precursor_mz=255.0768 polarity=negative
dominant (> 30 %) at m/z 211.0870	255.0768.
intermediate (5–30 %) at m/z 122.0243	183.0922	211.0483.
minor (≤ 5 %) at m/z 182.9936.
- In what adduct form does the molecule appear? [M-H]-
- Identify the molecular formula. C14H12N2O3
- For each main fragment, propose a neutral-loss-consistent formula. 211.0870 C13H11N2O-; 183.0922 C12H11N2-
- What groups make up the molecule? carboxylic acid, amide, benzene ring, pyridine
- Which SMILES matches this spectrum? Cc1cccc(C(=O)O)c1NC(=O)c1ccncc1
- Instrument: Orbitrap ID-X
- Energy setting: 20% (normalized)
